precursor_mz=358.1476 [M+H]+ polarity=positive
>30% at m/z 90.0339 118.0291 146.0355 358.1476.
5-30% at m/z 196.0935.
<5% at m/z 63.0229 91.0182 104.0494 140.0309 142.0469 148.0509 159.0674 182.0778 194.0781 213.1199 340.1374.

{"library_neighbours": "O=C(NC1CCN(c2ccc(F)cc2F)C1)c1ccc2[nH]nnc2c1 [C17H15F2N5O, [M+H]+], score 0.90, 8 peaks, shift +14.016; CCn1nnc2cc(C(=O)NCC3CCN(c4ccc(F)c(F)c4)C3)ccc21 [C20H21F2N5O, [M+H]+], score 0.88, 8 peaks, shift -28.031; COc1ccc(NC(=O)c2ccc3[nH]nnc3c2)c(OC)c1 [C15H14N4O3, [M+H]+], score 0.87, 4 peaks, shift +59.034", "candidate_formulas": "C18H17F2N5O (+0.6 ppm), C20H23NO3S (+1.3 ppm), C9H20F5N5O4 (-9.0 ppm); 68 CHNOPSFCl formulas within 10 ppm", "formula": "C18H17F2N5O", "precursor_ion": "C18H18F2N5O+", "fragments": "196.0935 C11H12F2N+, 146.0355 C7H4N3O+, 90.0339 C6H4N+", "smiles": "O=C(NCC1CCN(c2ccc(F)c(F)c2)C1)c1ccc2[nH]nnc2c1", "instrument": "Bruker timsTOF Pro 2", "collision_energy": "stepped 20/40/60 eV", "ccs": "185.4"}
